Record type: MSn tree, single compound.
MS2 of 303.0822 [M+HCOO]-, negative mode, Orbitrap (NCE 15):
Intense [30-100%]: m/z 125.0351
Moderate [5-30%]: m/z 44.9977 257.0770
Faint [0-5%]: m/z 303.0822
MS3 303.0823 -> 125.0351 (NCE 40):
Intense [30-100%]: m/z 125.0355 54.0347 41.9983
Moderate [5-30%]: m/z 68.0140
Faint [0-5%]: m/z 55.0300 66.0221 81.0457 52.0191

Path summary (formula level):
C11H15N2O8- -(C6H10O6)-> C5H5N2O2-
- Predicted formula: C10H14N2O6
- Which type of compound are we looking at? Nucleosides, nucleotides, and analogues / Pyrimidine nucleosides
- Candidate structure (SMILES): Cn1c(=O)ccn(C2OC(CO)C(O)C2O)c1=O
- What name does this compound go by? 3-Methyluridine
